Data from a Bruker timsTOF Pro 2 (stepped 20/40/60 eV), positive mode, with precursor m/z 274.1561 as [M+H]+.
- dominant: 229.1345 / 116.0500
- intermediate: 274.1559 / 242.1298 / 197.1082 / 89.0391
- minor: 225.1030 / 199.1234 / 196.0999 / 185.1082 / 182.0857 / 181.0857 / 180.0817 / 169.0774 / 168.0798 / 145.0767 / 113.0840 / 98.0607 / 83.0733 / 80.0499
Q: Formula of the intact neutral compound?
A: C15H19N3O2
Q: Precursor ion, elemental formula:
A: C15H20N3O2+
Q: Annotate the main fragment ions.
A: 242.1298 C14H16N3O+, 229.1345 C14H17N2O+, 197.1082 C13H13N2+, 116.0500 C8H6N+, 89.0391 C7H5+
Q: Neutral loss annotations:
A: CH4O (methanol) to 242.1298; CH3NO (formamide (or NH3 + CO)) to 229.1345
Q: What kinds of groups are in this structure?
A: amide; methoxy; tertiary amine; nitrile; benzene ring; pyrrolidine
Q: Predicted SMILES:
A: NC(=O)C1(COC)CCCN1Cc1ccccc1C#N
